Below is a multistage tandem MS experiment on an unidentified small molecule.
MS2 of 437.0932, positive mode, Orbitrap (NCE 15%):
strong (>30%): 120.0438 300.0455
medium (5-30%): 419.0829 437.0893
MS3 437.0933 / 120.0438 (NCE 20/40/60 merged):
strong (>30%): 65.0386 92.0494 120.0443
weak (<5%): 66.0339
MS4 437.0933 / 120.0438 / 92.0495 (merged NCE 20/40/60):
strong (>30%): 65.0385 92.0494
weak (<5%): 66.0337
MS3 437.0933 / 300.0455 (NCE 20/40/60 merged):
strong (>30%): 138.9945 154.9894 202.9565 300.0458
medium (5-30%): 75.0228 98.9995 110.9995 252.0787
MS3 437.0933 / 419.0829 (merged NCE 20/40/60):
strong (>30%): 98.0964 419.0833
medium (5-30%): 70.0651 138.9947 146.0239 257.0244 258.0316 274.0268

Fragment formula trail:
C20H22ClN2O5S+, minus C13H16ClNO4S gives C7H6NO+, minus CO gives C6H6N+
C20H22ClN2O5S+, minus C7H7NO2 gives C13H15ClNO3S+
C20H22ClN2O5S+, minus H2O gives C20H20ClN2O4S+
How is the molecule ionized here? [M+H]+. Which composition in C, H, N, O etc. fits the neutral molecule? C20H21ClN2O5S. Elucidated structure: O=C(Nc1ccccc1C(=O)O)c1cc(S(=O)(=O)N2CCCCCC2)ccc1Cl.
